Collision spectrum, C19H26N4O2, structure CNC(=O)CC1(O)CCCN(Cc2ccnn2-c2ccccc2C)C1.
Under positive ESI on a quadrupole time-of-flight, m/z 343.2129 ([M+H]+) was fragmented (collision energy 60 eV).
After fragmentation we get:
144.0814 999
156.0687 980 C10H8N2+
129.0578 474
171.0923 441 C11H11N2+
130.0650 408
155.0621 304 C10H7N2+
143.0737 295
127.0549 252
131.0714 223
117.0705 216
128.0562 184
115.0545 177
154.0660 174 C11H8N+
117.0579 166 C8H7N+
170.0843 136 C11H10N2+
169.0772 114 C11H9N2+
CCS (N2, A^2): 177.0
